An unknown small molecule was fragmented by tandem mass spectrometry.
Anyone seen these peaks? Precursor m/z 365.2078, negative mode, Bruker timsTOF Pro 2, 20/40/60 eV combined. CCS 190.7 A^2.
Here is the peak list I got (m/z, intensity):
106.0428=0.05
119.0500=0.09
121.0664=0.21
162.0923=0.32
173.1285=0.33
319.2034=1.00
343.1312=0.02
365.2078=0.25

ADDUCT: [M+HCOO]-
NEUTRAL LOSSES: CH2O2 (formic acid from the adduct) to 319.2034
FORMULA: C18H28N2O3
GROUPS: alcohol, urea, benzene ring
NAME: 1-[1-(2,3-dihydro-1-benzofuran-3-yl)ethyl]-3-(1-hydroxy-4,4-dimethylpentan-3-yl)urea
SMILES: CC(NC(=O)NC(CCO)C(C)(C)C)C1COc2ccccc21
